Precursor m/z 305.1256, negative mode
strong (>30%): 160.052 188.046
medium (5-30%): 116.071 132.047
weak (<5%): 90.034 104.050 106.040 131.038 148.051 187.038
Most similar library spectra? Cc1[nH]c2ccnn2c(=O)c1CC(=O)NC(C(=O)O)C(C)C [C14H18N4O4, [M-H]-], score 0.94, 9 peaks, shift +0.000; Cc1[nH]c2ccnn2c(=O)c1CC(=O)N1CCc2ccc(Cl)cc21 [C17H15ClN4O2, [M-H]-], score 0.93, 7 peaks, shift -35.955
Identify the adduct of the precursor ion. [M-H]-
Formula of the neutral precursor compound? C14H18N4O4
Key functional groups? carboxylic acid, amide, pyrazole, pyrimidine
Best-matching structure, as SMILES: C(C(=O)O)N(CCC)C(=O)Cc1c(C)[nH]c2ccnn2c1=O
Which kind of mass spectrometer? Bruker timsTOF Pro 2
Collision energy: 40 eV
CCS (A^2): 166.6
